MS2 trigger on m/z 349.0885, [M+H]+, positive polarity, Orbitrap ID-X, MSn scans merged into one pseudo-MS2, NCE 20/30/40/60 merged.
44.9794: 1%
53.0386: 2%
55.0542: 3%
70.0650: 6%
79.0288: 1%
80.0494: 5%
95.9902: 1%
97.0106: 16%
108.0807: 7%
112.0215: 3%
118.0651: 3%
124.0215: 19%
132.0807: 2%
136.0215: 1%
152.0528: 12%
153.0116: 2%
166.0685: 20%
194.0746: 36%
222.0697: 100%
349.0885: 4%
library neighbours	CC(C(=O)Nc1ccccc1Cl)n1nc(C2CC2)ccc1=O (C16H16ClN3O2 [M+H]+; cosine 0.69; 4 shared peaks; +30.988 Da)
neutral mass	348.0812
formula	C16H17ClN4OS
fragments	222.0697 C10H12N3OS+; 194.0746 C9H12N3S+; 108.0807 C7H10N+; 70.0650 C4H8N+; 55.0542 C4H7+
diagnostic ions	70.0650 = pyrrolinium (proline/pyrrolidine immonium)
smiles	O=C(CSc1ccc(N2CCCC2)nn1)Nc1ccc(Cl)cc1
name	N~1~-(4-CHLOROPHENYL)-2-{[6-(1-PYRROLIDINYL)-3-PYRIDAZINYL]SULFANYL}ACETAMIDE
